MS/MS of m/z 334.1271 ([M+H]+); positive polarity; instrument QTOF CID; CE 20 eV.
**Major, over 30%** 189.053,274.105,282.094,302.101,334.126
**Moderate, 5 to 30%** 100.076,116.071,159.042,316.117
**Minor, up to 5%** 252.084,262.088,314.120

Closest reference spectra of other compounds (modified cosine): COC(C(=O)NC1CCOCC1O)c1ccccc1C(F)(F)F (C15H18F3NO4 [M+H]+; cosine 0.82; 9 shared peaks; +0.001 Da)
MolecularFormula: C15H18F3NO4
Determine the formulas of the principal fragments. 302.101 C14H15F3NO3+; 282.094 C14H14F2NO3+; 274.105 C13H15F3NO2+; 189.053 C9H8F3O+; 116.071 C5H10NO2+
Deduced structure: COC(C(=O)N1CC(O)CC1CO)c1ccccc1C(F)(F)F
